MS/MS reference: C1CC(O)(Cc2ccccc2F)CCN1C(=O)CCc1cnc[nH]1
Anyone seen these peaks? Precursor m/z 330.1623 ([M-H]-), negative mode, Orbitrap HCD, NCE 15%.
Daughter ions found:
strong (>30%): 138.067 [C6H8N3O-] 220.108 [C11H14N3O2-]
medium (5-30%): 109.045 [C7H6F-] 284.059 310.155 [C18H20N3O2-] 330.162 [C18H21FN3O2-]
weak (<5%): 121.040 [C6H5N2O-] 188.107 [C12H14NO-]
